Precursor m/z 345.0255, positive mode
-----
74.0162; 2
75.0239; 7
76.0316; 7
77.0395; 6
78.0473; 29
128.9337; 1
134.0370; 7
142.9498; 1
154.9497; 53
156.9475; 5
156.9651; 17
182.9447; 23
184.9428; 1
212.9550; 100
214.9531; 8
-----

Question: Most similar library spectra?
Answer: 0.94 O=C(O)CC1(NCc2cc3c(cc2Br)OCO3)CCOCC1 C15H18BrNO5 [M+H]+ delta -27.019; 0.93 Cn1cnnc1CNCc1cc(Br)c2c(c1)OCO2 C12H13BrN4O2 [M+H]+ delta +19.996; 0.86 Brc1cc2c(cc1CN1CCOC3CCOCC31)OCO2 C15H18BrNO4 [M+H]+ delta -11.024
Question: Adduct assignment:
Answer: [M+H]+
Question: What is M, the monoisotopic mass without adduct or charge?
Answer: 344.0172
Question: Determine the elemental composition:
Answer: C13H14BrFN2O3
Question: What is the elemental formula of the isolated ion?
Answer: C13H15BrFN2O3+
Question: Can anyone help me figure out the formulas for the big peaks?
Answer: 212.9550 C8H6BrO2+; 156.9651 C6H6Br+; 154.9497 C6H4Br+
Question: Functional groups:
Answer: amide, tertiary amine, benzene ring, pyrrolidine, aryl bromide
Question: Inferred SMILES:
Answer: NC(=O)C1CC(F)CN1Cc1cc2c(cc1Br)OCO2
Question: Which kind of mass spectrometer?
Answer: Bruker timsTOF Pro 2
Question: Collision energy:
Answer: 60 eV
Question: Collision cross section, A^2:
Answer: 162.1
